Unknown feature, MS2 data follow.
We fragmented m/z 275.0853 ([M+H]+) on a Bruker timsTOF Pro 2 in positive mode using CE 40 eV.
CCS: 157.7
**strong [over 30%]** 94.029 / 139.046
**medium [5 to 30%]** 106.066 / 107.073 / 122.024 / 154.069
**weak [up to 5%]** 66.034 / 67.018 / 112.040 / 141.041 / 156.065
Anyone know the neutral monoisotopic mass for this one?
274.0776
Which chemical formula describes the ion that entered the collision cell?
C14H15N2O2S+
Which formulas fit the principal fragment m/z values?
154.069 C8H12NS+, 139.046 C7H9NS+, 122.024 C6H4NO2+, 107.073 C7H9N+, 106.066 C7H8N+, 94.029 C5H4NO+, 66.034 C4H4N+
The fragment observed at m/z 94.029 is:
C5H4NO+
What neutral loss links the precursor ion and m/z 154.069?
C6H3NO2
What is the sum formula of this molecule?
C14H14N2O2S
double_bond_equivalents:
9
Substructures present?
amide, phenol, thioether, benzene ring, pyridine
Molecular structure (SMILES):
CSc1cccc(N(C)C(=O)c2ncccc2O)c1
